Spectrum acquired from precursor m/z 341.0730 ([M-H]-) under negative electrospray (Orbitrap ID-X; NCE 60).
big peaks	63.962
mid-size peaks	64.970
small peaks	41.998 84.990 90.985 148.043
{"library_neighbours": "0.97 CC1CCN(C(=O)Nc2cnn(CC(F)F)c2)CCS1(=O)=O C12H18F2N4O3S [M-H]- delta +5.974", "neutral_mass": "342.0805", "candidate_formulas": "C15H19ClN2O3S (-0.6 ppm), C11H9F3N8O2 (+0.6 ppm), C22H15O2P (-2.0 ppm), C16H11F5N2O (+3.3 ppm); 51 CHNOPSFCl formulas within 5 ppm", "formula": "C15H19ClN2O3S", "fragments": "90.985 C2H3O2S-, 64.970 HO2S-, 63.962 O2S-", "smiles": "O=C(NC1CCc2c(Cl)cccc21)N1CCCS(=O)(=O)CC1"}
